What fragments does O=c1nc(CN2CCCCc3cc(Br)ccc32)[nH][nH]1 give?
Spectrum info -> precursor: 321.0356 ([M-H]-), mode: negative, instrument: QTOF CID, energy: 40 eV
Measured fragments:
TALL (30-100%): 78.918 [Br-],97.027 [C3H3N3O-]
MEDIUM (5-30%): 224.008 [C10H11BrN-],321.034 [C13H14BrN4O-]
SHORT (0-5%): 222.997 [C10H10BrN-]
Ion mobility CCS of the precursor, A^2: 191.8
